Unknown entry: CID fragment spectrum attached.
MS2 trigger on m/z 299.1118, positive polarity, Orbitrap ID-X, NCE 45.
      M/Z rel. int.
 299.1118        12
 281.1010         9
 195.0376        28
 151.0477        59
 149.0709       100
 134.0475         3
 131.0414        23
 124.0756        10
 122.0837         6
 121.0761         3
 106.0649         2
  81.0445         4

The [M+H]+ assignment implies a neutral mass of 299.1118 - 1.0073 = 298.1045 Da.
Mass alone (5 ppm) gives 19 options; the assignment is C13H13F3N4O, error +1.3 ppm, RDBE 8.
Here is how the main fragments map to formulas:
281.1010 C13H12F3N4+, loss of water (H2O)
151.0477 C5H6F3N2+, loss of C8H8N2O
149.0709 C8H9N2O+, loss of C5H5F3N2
131.0414 C5H5F2N2+, loss of C8H9FN2O
122.0837 C7H10N2+, loss of C6H4F3N2O
121.0761 C7H9N2+, loss of C6H5F3N2O
81.0445 C4H5N2+, loss of C9H9F3N2O
Answer: C13H13F3N4O, CCc1ccncc1NC(=O)c1ccn(CC(F)(F)F)n1
